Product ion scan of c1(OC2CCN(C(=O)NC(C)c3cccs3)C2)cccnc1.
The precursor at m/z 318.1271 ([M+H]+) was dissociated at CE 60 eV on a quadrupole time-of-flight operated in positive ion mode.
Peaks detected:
65.039 3, 67.055 12, 68.050 4, 70.066 9, 77.039 29, 78.034 8, 85.011 3, 92.050 4, 96.045 54, 111.027 100, 113.023 4, 120.045 18, 133.053 5
CCS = 163.9
